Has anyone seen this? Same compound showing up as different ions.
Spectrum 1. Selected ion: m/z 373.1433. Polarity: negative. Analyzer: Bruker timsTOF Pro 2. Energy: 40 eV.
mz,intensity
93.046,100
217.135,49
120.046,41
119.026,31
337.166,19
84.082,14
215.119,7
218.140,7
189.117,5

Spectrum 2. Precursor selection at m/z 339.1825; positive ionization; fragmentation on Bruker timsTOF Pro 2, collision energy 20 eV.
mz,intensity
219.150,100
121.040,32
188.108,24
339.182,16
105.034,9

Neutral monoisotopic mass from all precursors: 338.1739 from 373.1433 as [M+Cl]-; 338.1752 from 339.1825 as [M+H]+.
What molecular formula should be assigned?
C19H22N4O2
Which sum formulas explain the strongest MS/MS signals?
from the [M+H]+ precursor, 219.150 C13H19N2O+, 188.108 C12H14NO+, 121.040 C6H5N2O+, 105.034 C7H5O+
Annotation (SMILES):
CN(C(=O)Nc1cccnc1)C1CCN(C(=O)c2ccccc2)CC1
